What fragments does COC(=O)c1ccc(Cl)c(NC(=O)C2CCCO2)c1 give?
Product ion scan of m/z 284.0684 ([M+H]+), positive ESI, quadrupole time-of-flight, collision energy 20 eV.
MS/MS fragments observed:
71.0490 [1.00] [C4H7O+] 163.0394 [0.06] [C9H7O3+] 186.0319 [0.09] [C8H9ClNO2+] 252.0427 [0.11] [C12H11ClNO3+]
CCS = 163.0
